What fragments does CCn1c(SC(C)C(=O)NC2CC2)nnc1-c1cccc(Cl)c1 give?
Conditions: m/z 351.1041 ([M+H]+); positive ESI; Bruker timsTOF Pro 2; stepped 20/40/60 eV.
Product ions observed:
- mz:84.0808; height:0.149; id:C5H10N+
- mz:111.0000; height:0.082; id:C6H4Cl+
- mz:138.0110; height:0.590
- mz:138.9996; height:0.173
- mz:179.0376; height:0.105
- mz:180.0347; height:0.059
- mz:212.0048; height:0.066; id:C8H7ClN3S+
- mz:238.0203; height:0.084; id:C10H9ClN3S+
- mz:240.0359; height:0.046; id:C10H11ClN3S+
- mz:266.0519; height:0.172; id:C12H13ClN3S+
- mz:294.0468; height:1.000; id:C13H13ClN3OS+
- mz:351.1042; height:0.286; id:C16H20ClN4OS+
